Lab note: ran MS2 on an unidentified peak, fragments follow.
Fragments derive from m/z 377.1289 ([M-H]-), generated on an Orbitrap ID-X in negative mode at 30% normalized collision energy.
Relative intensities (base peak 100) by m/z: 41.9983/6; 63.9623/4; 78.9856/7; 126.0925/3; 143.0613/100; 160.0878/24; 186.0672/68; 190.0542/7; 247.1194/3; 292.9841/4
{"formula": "C17H22N4O4S", "groups": "sulfone, urea, benzene ring, morpholine, imidazole", "smiles": "CC(NC(=O)N1CCOC2(CCS(=O)(=O)C2)C1)c1nc2ccccc2[nH]1"}
